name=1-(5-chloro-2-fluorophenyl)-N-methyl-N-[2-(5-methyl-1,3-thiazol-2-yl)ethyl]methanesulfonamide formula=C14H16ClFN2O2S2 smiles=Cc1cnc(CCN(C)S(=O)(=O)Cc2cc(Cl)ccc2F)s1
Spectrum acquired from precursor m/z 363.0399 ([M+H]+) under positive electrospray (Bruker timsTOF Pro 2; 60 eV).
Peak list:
m/z 143.0069 (I=100), 116.9909 (I=3), 108.0376 (I=5), 107.0301 (I=9).
Collision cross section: 176.5
